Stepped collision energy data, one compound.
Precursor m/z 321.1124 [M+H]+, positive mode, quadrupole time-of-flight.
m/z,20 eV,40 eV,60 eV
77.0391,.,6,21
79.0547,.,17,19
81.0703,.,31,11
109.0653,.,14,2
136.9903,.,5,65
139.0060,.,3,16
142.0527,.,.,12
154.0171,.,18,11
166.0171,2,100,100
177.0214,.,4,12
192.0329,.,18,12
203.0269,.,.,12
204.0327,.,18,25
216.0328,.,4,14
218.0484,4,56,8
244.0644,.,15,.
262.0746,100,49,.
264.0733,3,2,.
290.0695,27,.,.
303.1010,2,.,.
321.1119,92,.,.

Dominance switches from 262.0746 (C13H13ClN3O+) to 166.0171 (C7H5ClN3+) across the collision energy range.
Fragmentation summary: 290.0695 C14H13ClN3O2+, 262.0746 C13H13ClN3O+, 244.0644 C13H11ClN3+, 218.0484 C11H9ClN3+, 216.0328 C11H7ClN3+, 204.0327 C10H7ClN3+, 192.0329 C9H7ClN3+, 177.0214 C9H6ClN2+. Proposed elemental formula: C15H17ClN4O2. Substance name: (3aR,7aR)-2-(3-chloro-4-cyanopyridin-2-yl)-N-methyl-octahydropyrano[3,4-c]pyrrole-7a-carboxamide. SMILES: CNC(=O)C12CCOCC1CN(c1nccc(C#N)c1Cl)C2.
